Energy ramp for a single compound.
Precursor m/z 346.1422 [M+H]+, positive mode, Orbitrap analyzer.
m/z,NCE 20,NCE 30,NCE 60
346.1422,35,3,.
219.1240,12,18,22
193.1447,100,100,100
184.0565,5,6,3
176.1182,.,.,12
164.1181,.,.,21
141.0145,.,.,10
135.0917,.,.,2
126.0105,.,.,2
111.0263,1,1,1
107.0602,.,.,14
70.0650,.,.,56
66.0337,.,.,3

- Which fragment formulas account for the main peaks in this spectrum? 219.1240 C11H15N4O+; 193.1447 C10H17N4+; 176.1182 C10H14N3+; 164.1181 C9H14N3+; 107.0602 C6H7N2+; 70.0650 C4H8N+
- Empirical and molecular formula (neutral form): C17H20ClN5O
- SMILES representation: Cc1cc(N2CCCC2)nc(CNC(=O)Nc2ccccc2Cl)n1
